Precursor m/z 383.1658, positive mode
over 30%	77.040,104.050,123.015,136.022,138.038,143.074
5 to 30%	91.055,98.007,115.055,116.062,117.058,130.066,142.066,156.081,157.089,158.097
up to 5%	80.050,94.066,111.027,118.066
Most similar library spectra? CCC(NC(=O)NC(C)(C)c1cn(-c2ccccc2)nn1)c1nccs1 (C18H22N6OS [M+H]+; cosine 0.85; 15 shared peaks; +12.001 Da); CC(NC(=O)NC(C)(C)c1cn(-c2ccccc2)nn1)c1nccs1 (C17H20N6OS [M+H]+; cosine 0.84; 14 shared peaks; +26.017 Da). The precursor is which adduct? [M+H]+. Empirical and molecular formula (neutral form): C19H22N6OS. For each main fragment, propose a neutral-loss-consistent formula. 138.038 C7H8NS+, 136.022 C7H6NS+, 123.015 C6H5NS+, 98.007 C4H4NS+, 77.040 C6H5+. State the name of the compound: 3-[cyclopropyl(1,3-thiazol-2-yl)methyl]-1-[2-(1-phenyl-1H-1,2,3-triazol-4-yl)propan-2-yl]urea. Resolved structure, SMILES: CC(C)(NC(=O)NC(c1nccs1)C1CC1)c1cn(-c2ccccc2)nn1. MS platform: Bruker timsTOF Pro 2. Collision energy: 60 eV. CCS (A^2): 193.3.
